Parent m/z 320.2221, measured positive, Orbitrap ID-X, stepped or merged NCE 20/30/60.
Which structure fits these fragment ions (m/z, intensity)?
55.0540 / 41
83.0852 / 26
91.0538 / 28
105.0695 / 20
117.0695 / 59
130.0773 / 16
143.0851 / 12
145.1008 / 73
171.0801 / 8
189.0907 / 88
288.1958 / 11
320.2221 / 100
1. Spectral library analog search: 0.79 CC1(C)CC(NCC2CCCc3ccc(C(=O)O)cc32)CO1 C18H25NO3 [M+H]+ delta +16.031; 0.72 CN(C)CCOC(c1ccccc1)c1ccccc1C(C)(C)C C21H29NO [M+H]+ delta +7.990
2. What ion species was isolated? [M+H]+
3. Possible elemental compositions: C19H29NO3 (+0.2 ppm), C17H31F2NS (+0.9 ppm), C16H30FNO4 (-3.3 ppm), C13H30N5O2P (+3.5 ppm); 6 CHNOPSFCl formulas within 5 ppm
4. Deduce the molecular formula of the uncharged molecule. C19H29NO3
5. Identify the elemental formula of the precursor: C19H30NO3+
6. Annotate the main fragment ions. 189.0907 C12H13O2+; 145.1008 C11H13+; 130.0773 C10H10+; 117.0695 C9H9+; 105.0695 C8H9+; 91.0538 C7H7+; 83.0852 C6H11+; 55.0540 C4H7+
7. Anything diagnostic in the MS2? 91.0538 = benzyl/tropylium
8. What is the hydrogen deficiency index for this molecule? 6
9. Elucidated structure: COCC(CC(C)C)NCC1CCCc2ccc(C(=O)O)cc21
